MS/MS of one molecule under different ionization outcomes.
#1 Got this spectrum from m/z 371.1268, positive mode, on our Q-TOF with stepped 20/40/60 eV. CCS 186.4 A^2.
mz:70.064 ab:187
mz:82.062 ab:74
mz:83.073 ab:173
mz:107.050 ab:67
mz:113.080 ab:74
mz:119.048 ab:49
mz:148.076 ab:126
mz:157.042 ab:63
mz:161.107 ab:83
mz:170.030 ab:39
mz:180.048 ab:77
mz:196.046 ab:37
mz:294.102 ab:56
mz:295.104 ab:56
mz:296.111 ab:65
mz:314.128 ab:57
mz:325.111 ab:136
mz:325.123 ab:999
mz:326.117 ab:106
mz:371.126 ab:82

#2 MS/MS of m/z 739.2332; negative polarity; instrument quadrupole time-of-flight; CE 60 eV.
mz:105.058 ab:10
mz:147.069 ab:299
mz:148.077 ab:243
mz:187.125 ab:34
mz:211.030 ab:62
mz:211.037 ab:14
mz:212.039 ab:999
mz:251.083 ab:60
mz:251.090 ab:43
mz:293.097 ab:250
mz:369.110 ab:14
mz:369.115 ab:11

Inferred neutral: 370.1195 from 371.1268 as [M+H]+; 370.1202 from 739.2332 as [2M-H]-
formula: C16H22N2O6S
fragments: from the [2M-H]- precursor, 293.097 C14H17N2O3S-, 212.039 C9H10NO3S-, 148.077 C9H10NO-
smiles: COCC1(C(=O)O)CCCN1S(=O)(=O)c1ccc(C)c(NC(C)=O)c1
